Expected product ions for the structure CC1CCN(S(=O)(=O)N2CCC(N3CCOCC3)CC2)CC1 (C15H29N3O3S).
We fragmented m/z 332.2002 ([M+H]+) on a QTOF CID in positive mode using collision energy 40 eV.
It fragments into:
m/z: 82.0657 84.0450 84.0813 86.0605 88.0757 98.0969 100.0765 126.0920 138.1287 146.0268 148.0434 162.0589 169.1340 179.0492 191.0854 193.0819 233.0962 235.0940 245.1323 247.1291
Relative: 17 20 53 8 5 60 4 5 5 7 36 11 32 31 65 5 100 8 62 6
ann: [C5H8N+] [C4H6NO+] [C5H10N+] [C4H8NO+] [C4H10NO+] [C6H12N+] [C5H10NO+] [C7H12NO+] [C9H16N+] [C5H8NO2S+] [C5H10NO2S+] [C6H12NO2S+] [C9H17N2O+] - - [C10H13N2S+] [C9H17N2O3S+] - [C11H21N2O2S+] -
Collision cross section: 174.4
